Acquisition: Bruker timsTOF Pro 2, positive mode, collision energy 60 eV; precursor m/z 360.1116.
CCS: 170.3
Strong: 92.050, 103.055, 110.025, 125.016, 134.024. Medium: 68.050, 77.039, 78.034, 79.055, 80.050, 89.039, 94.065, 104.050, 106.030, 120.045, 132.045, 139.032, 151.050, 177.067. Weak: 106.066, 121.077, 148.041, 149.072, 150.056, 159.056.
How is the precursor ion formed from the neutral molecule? [M+H]+. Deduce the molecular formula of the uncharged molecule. C18H18ClN3O3. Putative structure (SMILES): c1(C2C3CC2N(C(=O)CCc2ccc(Cl)cc2)C3)ocnc1C(N)=O.
